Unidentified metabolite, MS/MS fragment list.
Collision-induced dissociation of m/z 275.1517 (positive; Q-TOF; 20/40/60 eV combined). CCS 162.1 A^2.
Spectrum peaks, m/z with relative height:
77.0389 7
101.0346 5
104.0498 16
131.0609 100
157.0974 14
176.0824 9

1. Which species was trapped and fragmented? [M+H]+
2. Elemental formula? C14H18N4O2
3. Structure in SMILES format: C(#N)c1ccccc1NCC(=O)NC(=O)NCC(C)C
